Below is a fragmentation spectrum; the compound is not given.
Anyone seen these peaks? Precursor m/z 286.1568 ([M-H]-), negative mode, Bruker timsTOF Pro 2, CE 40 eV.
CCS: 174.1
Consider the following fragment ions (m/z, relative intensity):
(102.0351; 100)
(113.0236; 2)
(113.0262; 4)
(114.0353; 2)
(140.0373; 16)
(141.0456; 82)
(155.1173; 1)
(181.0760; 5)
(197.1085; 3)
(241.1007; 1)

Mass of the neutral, [M-H]- basis: 286.1568 + 1.0073 = 287.1641 Da
Only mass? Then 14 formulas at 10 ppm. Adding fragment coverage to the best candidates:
C9H21N9S 0.0 ppm, 48%
C16H21N3O2 +2.4 ppm, 100%
C14H26NO3P -3.3 ppm, 43%
C9H18FN9O +7.8 ppm, 60%
Record: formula C16H21N3O2; mass accuracy +2.4 ppm; RDBE 8; chosen by fragment support.
Working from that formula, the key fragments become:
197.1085 C13H13N2-, loss of C3H7NO2
181.0760 C12H9N2-, loss of C4H11NO2
141.0456 C9H5N2-, loss of C7H15NO2
140.0373 C9H4N2-, loss of C7H16NO2
113.0262 C8H3N-, loss of C8H17N2O2
102.0351 C7H4N-, loss of C9H16N2O2
Observed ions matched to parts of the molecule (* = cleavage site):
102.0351 *c1ccc(C#N)cc1
The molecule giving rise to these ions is CC(C)CC(NC(=O)c1ccc(C#N)cc1)C(=O)N(C)C (C16H21N3O2).
